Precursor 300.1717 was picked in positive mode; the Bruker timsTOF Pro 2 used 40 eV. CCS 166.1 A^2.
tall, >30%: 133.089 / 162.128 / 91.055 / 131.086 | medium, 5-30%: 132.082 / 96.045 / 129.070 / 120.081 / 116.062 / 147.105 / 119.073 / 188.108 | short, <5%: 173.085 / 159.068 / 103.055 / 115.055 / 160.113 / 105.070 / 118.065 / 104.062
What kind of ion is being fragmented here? [M+H]+. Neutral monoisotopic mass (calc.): 299.1634. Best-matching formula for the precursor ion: C17H22N3O2+. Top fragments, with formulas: 162.128 C11H16N+, 133.089 C9H11N+, 91.055 C7H7+. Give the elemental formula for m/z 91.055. C7H7+. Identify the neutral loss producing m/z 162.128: C6H6N2O2. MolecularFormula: C17H21N3O2. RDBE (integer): 9. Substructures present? urea, benzene ring. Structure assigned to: 3-methyl-1-[(3-methyl-1,2-oxazol-5-yl)methyl]-3-[(1-phenylcyclopropyl)methyl]urea. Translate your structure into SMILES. c1(CNC(=O)N(C)CC2(c3ccccc3)CC2)cc(C)no1.
